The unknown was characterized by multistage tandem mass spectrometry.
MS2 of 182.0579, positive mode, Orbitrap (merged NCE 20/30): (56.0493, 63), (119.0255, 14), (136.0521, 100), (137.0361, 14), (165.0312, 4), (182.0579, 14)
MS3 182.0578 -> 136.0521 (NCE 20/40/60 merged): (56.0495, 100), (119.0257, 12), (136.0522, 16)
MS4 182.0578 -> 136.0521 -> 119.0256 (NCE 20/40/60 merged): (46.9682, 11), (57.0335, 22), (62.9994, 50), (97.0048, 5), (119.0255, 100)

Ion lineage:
C5H13NO4P+ -(CH2O2)-> C4H11NO2P+ -(H3N)-> C4H8O2P+
adduct: [M+H]+
formula: C5H12NO4P
smiles: CP(=O)(O)CCC(N)C(=O)O
name: Phosphinothricin
main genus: Streptomyces
